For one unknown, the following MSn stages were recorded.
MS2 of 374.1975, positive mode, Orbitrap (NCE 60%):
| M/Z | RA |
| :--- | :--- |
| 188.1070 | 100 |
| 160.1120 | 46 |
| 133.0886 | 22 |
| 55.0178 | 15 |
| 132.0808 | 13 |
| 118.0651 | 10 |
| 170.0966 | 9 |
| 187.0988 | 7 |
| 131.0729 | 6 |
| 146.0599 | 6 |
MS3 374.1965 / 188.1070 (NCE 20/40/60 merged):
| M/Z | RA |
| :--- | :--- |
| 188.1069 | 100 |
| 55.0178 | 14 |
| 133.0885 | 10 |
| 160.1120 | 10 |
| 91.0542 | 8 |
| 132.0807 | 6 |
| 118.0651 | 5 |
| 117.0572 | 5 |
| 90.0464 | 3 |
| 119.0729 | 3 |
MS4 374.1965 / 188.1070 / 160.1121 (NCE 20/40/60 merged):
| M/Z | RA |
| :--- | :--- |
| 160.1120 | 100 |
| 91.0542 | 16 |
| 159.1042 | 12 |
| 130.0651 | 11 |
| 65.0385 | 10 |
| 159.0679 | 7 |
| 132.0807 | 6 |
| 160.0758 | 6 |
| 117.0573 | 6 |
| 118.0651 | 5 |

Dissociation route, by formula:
C22H24N5O+, minus C10H10N4 gives C12H14NO+, minus CO gives C11H14N+
Q: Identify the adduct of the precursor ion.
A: [M+H]+
Q: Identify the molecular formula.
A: C22H23N5O
Q: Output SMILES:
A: C1CCN(c2cccc(CNc3cc(-c4ccccn4)nc(C)n3)c2)C(=O)C1
